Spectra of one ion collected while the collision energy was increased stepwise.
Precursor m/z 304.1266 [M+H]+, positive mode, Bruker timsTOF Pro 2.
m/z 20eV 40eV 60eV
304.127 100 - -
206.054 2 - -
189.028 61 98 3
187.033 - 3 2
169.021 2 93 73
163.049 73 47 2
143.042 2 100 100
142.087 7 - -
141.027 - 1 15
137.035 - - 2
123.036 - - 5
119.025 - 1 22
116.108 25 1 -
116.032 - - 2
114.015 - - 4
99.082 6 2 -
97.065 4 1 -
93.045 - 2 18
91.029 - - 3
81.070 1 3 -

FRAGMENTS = 189.028 C7H4F3N2O+; 163.049 C6H6F3N2+; 116.108 C6H14NO+; 93.045 C5H5N2+
FORMULA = C13H16F3N3O2
SMILES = C(=O)(NCC1(C)CCOC1)Nc1ccc(C(F)(F)F)nc1
